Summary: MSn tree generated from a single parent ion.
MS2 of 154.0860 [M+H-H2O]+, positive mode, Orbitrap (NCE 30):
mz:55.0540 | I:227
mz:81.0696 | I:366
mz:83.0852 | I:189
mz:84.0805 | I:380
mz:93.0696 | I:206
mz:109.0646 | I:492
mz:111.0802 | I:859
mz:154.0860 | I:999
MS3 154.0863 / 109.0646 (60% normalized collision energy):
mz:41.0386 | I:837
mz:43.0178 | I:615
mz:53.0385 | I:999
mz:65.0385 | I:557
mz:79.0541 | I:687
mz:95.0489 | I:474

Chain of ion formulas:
C8H12NO2+, minus CH3NO gives C7H9O+
formula	C8H13NO3
smiles	CC1(CCC(=O)O)CCC(=O)N1
